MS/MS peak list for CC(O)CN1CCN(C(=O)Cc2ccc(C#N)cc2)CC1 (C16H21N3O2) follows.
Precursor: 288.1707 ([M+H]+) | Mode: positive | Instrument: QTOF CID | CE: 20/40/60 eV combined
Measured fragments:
strong (>30%): 116.0500 [C8H6N+] 288.1712 [C16H22N3O2+]
medium (5-30%): 84.0808 [C5H10N+] 89.0386 [C7H5+] 127.1234 [C7H15N2+] 145.1342 [C7H17N2O+] 187.0867 [C11H11N2O+] 213.1027 [C13H13N2O+] 245.1290 [C14H17N2O2+] 270.1603 [C16H20N3O+]
CCS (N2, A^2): 172.4
